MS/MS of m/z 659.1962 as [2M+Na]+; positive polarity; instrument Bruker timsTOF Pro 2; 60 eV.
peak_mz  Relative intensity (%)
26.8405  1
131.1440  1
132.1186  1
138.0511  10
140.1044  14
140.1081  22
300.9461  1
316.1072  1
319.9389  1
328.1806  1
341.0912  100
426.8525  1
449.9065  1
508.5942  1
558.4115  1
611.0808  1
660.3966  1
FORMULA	C16H18N2O3S
PRECURSOR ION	C32H36N4NaO6S2+
FRAGMENTS	140.1081 C8H14NO+
SMILES	O=C(O)C1CCCN1C(=O)CCCc1nc2ccccc2s1
